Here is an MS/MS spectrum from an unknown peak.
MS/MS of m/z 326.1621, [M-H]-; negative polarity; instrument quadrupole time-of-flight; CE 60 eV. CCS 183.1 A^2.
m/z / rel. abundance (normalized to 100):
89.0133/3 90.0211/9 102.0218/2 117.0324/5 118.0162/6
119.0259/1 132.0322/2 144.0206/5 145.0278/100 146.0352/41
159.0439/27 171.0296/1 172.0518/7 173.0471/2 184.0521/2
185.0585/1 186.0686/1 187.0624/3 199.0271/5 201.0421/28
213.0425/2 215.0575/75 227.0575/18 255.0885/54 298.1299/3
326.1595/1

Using [M-H]-, the arithmetic 326.1621 + 1.0073 gives 327.1694 Da for M.
formula_candidates=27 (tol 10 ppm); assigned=C17H21N5O2; error=-0.5 ppm; rdbe=10
Explained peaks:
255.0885 C13H11N4O2-, loss of pyrrolidine (C4H9N)
227.0575 C11H7N4O2-, loss of C6H13N
215.0575 C10H7N4O2-, loss of C7H13N
201.0421 C9H5N4O2-, loss of C8H15N
146.0352 C7H4N3O-, loss of C10H16N2O
Suggested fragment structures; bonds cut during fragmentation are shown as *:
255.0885 *C1CCCN(C(=O)c2cc3c(=O)[nH]cnc3cn2)C1
146.0352 *c1cc2c(=O)[nH]cnc2cn1
What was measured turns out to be c12cnc(C(=O)N3CCCC(N4CCCC4)C3)cc1c(=O)[nH]cn2, i.e. C17H21N5O2.
